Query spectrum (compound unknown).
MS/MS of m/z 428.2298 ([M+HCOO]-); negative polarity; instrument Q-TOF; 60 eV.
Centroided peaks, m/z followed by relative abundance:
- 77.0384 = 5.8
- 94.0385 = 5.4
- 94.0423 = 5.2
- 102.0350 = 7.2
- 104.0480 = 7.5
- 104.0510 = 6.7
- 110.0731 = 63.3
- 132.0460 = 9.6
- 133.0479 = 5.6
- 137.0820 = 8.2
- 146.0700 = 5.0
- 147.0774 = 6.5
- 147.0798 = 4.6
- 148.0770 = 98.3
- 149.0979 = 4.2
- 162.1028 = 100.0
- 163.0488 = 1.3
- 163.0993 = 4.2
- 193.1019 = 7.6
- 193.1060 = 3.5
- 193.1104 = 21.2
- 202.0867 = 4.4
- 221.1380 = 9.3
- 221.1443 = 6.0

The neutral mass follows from [M+HCOO]- as 428.2298 - 44.9982 = 383.2316 Da.
Elemental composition C21H29N5O2 (-1.4 ppm, RDBE 10), picked from 33 formulas within 10 ppm.
Top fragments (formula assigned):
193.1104 C9H13N4O-, loss of C13H17NO3
162.1028 C9H12N3-, loss of C13H18N2O4
148.0770 C9H10NO-, loss of C13H20N4O3
132.0460 C8H6NO-, loss of C14H24N4O3
110.0731 C5H8N3-, loss of C17H22N2O4
104.0510 C7H6N-, loss of C15H24N4O4
102.0350 C7H4N-, loss of C15H26N4O4
94.0423 C4H4N3-, loss of C18H26N2O4
77.0384 C6H5-, loss of C16H25N5O4
Fragment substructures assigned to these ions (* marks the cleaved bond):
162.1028 *C1CCCn2nc(C(C)C)nc21
148.0770 *N(Cc1ccccc1)C(C)=O
132.0460 *C(=O)N(*)Cc1ccccc1
110.0731 *c1nc(C(C)C)nn1*
So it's CC(=O)N(CCC(=O)NC1CCCn2nc(C(C)C)nc21)Cc1ccccc1, which fits C21H29N5O2.
